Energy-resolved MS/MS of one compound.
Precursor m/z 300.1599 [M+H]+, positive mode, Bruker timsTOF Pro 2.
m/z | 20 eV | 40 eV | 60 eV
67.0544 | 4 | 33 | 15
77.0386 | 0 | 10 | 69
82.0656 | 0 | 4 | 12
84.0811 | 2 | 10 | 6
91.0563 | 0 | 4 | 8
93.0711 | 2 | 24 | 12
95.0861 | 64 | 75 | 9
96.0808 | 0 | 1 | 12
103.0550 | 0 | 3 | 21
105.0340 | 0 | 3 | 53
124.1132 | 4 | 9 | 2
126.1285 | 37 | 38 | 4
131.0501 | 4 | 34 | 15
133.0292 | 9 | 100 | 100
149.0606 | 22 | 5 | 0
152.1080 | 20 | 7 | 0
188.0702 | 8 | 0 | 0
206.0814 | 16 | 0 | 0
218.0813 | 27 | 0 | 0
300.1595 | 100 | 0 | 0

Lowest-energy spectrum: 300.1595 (C18H22NO3+) on top. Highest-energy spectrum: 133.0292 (C8H5O2+) on top.
FORMULA: C18H21NO3
SMILES: CN(C(=O)CC1OC(=O)c2ccccc21)C(C1CC1)C1CC1
NAME: N-(dicyclopropylmethyl)-N-methyl-2-(3-oxo-1,3-dihydro-2-benzofuran-1-yl)acetamide
